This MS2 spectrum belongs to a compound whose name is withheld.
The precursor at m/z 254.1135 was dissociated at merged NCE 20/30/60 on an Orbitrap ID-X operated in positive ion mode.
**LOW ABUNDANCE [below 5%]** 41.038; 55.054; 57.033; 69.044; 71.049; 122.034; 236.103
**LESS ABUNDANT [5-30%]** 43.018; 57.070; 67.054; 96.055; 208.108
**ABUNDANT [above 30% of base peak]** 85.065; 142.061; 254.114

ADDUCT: [M+H]+
NEUTRAL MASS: 253.1063
FRAGMENTS: 208.108 C10H14N3O2+, 142.061 C5H8N3O2+, 122.034 C5H4N3O+, 96.055 C4H6N3+, 85.065 C5H9O+, 67.054 C5H7+, 57.070 C4H9+, 43.018 C2H3O+
FORMULA: C11H15N3O4
SMILES: O=C(O)Cn1cc(NC(=O)C2CCCCO2)cn1
